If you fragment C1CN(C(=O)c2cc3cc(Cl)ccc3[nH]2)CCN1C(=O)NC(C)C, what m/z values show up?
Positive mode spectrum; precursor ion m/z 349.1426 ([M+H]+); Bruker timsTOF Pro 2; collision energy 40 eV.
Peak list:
strong (>30%): 87.0928 178.0062
medium (5-30%): 113.0724 150.0114
weak (<5%): 123.0007 221.0479
Ion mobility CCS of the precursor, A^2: 257.6
